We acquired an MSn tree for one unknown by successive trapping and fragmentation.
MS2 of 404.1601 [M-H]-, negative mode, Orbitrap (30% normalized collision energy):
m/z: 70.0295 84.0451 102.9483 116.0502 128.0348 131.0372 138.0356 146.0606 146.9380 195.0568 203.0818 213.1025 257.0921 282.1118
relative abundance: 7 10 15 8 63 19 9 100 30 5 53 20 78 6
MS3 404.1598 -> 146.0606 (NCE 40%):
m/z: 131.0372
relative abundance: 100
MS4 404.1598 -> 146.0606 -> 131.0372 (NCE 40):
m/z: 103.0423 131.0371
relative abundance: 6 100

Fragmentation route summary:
C23H22N3O4- -(C14H14N2O3)-> C9H8NO- -(CH3)-> C8H5NO-
{"formula": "C23H23N3O4", "smiles": "COc1ccc2c(ccn2CCC(=O)NC(Cc2c[nH]c3ccccc23)C(=O)O)c1"}
